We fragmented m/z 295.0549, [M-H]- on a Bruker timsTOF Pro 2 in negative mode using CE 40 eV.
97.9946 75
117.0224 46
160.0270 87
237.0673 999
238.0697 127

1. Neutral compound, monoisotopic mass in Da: 296.0619
2. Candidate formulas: C16H12N2O2S (+0.8 ppm), C9H12N8S2 (-1.5 ppm), C13H10F2N2O4 (+4.4 ppm), C10H14F2N2O4S (-7.0 ppm), C10H17ClN2O4S (+8.2 ppm); 59 CHNOPSFCl formulas within 10 ppm
3. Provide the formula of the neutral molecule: C16H12N2O2S
4. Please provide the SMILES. c1cc(C(=O)Nc2nccs2)ccc1Oc1ccccc1
5. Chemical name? 4-phenoxy-N-(1,3-thiazol-2-yl)benzamide
